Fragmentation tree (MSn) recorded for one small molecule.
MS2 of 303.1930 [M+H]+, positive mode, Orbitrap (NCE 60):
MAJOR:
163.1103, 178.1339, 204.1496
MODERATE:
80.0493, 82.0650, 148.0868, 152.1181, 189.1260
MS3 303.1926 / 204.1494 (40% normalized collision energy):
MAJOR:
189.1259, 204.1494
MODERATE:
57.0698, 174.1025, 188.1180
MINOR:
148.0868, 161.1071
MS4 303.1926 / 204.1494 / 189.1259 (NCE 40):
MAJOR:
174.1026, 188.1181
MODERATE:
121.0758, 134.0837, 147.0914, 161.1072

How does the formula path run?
C15H23N6O+, minus C3H5N3O gives C12H18N3+, minus CH3 gives C11H15N3+
- Determine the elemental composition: C15H22N6O
- Structure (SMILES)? CC(C)(C)c1ccc(N2CCN(Cc3ncon3)CC2)nn1
